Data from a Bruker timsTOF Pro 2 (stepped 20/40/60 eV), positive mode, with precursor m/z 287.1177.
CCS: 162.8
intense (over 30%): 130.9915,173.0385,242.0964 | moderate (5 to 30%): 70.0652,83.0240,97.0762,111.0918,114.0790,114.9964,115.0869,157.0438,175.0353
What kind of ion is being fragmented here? [M+H]+. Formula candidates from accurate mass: C12H24Cl2O3 (+0.6 ppm), C11H18N4O3S (+1.6 ppm), C13H19ClN2O3 (+7.0 ppm), C10H21Cl2FN4 (-8.1 ppm); 32 CHNOPSFCl formulas within 10 ppm. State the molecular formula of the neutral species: C11H18N4O3S. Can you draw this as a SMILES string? n1(C(C)C)cc(S(=O)(=O)N(CC(N)=O)C2CC2)cn1.
